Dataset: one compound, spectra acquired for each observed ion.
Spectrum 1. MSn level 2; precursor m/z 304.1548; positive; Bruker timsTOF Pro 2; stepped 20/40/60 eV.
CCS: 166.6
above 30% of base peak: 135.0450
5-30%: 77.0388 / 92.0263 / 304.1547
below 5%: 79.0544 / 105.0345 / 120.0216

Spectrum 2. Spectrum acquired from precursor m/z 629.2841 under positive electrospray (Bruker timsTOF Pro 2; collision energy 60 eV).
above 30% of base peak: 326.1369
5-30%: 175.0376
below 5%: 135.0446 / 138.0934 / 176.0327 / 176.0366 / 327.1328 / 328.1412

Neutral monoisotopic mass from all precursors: 303.1475 from 304.1548 as [M+H]+; 303.1474 from 629.2841 as [2M+Na]+.
Q: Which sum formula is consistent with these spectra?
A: C17H21NO4
Q: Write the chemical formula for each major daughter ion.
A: from the [M+H]+ precursor, 135.0450 C8H7O2+, 92.0263 C6H4O+, 77.0388 C6H5+
Q: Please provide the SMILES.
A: COc1ccccc1C(=O)N1C(C(=O)O)CC2CCCCC21
